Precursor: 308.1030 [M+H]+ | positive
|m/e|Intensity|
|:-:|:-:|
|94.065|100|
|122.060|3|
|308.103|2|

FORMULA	C17H13N3O3
PRECURSOR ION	C17H14N3O3+
FRAGMENTS	94.065 C6H8N+
SMILES	Cn1ccc(Cn2cnc3c(oc4ccccc43)c2=O)cc1=O
INSTRUMENT	Orbitrap ID-X
COLLISION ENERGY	NCE 45
